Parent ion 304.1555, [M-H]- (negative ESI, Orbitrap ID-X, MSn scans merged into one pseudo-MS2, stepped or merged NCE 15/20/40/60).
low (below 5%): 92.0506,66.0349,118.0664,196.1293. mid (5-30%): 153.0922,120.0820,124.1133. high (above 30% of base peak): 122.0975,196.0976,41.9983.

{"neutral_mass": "305.1627", "candidate_formulas": "C17H23NO4 (+0.2 ppm), C10H23N7O2S (-2.0 ppm), C18H19N5 (-4.2 ppm), C18H24FNS (+4.7 ppm); 10 CHNOPSFCl formulas within 5 ppm", "formula": "C17H23NO4", "precursor_ion": "C17H22NO4-", "smiles": "C(=O)(NC(CC1CCCCC1)C(=O)O)OCc1ccccc1"}
